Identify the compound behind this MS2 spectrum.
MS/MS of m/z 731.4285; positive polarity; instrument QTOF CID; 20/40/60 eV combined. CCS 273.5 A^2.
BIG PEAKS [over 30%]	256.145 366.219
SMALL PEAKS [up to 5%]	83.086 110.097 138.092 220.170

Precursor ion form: [2M+H]+. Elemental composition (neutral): C22H27N3O2. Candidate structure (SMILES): O=C(CC1CCCC1)N1CC2CCCC2(c2nc(-c3ccccc3)no2)C1. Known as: 1-[(3aS,6aS)-3a-(3-phenyl-1,2,4-oxadiazol-5-yl)-octahydrocyclopenta[c]pyrrol-2-yl]-2-cyclopentylethan-1-one.
